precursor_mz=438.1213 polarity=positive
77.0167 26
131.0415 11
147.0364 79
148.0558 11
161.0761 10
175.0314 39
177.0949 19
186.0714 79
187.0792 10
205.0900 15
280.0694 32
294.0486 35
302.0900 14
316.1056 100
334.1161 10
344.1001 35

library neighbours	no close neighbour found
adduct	[M+H]+
candidate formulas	C16H34Cl2NO2PS2 (-1.2 ppm), C14H24N5O7PS (+1.4 ppm), C19H18F3N5O2S (+1.6 ppm), C19H27ClF2NO2PS (-3.8 ppm); 120 CHNOPSFCl formulas within 5 ppm
formula	C19H18F3N5O2S
fragments	344.1001 C18H13F3N3O+; 334.1161 C17H15F3N3O+; 316.1056 C17H13F3N3+; 302.0900 C16H11F3N3+; 280.0694 C13H9F3N3O+; 186.0714 C12H9FN+; 131.0415 C5H5F2N2+; 77.0167 CH5N2S+
smiles	C12CSC(N)=NC1(c1cc(NC(=O)c3cnc(C(F)F)cn3)ccc1F)COC2C
name	Elenbecestat
instrument	Orbitrap ID-X
collision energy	NCE 45
